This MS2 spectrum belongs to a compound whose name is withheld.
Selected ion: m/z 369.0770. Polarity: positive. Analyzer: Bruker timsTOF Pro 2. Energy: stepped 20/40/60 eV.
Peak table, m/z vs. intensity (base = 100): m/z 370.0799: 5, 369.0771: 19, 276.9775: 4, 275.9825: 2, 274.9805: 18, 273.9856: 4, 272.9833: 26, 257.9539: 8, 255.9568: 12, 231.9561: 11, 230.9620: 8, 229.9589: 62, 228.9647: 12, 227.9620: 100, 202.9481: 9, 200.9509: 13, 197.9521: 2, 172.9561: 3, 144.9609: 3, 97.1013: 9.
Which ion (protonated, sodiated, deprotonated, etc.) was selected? [M+H]+. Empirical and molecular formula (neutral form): C17H18Cl2N2O3. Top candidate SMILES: CC1CCC(NC(=O)CN2C(=O)c3cc(Cl)c(Cl)cc3C2=O)CC1.
